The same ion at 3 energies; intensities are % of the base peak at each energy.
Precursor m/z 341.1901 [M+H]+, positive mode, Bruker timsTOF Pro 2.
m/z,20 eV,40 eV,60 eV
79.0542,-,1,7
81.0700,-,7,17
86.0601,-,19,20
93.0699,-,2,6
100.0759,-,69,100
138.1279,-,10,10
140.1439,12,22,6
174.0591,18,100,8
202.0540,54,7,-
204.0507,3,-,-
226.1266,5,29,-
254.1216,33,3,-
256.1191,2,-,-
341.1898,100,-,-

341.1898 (C17H29N2O3S+) is most intense at low collision energy but is overtaken by 100.0759 (C5H10NO+) at high collision energy.
1. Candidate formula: C17H28N2O3S
2. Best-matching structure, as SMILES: O=C(CSCC(=O)N1CCCC2CCCCC21)N1CCOCC1
